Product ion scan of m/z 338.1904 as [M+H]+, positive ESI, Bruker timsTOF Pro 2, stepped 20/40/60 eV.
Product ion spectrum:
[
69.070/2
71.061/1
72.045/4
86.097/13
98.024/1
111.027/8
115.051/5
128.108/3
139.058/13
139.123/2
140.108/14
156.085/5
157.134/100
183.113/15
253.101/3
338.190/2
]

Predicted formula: C17H27N3O2S. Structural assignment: Cc1ccc(CC(C)NC(=O)NCCC(=O)NC2CCCC2)s1. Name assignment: N-cyclopentyl-3-({[1-(5-methylthiophen-2-yl)propan-2-yl]carbamoyl}amino)propanamide.
